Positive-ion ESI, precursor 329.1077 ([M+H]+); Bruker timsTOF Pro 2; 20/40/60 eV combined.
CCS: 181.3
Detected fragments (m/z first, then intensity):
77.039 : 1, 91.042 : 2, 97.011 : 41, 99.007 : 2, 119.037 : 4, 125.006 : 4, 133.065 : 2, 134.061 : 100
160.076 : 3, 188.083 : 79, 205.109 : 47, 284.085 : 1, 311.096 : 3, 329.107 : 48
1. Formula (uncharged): C16H16N4O2S
2. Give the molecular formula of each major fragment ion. 311.096 C16H15N4OS+; 205.109 C10H13N4O+; 188.083 C10H10N3O+; 125.006 C6H5OS+; 97.011 C5H5S+
3. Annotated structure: c1ccc(CC(=O)NCc2n[nH]c(-c3ccc(OC)cc3)n2)s1
4. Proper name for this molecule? N-{[5-(4-methoxyphenyl)-1H-1,2,4-triazol-3-yl]methyl}-2-(thiophen-2-yl)acetamide
